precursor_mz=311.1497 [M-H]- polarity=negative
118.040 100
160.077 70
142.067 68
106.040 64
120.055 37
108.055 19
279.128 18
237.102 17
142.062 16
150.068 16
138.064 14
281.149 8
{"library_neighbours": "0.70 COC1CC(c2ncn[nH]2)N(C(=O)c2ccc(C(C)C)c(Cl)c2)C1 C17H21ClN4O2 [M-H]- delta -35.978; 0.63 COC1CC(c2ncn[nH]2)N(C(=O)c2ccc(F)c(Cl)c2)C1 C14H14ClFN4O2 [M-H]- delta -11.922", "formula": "C17H20N4O2", "rdbe": "10", "name": "5-[(2S,4R)-1-(2,3-dihydro-1H-indene-5-carbonyl)-4-methoxypyrrolidin-2-yl]-1H-1,2,4-triazole", "smiles": "C1(OC)CC(c2ncn[nH]2)N(C(=O)c2ccc3c(c2)CCC3)C1", "instrument": "Bruker timsTOF Pro 2", "collision_energy": "40 eV", "ccs": "182.9"}
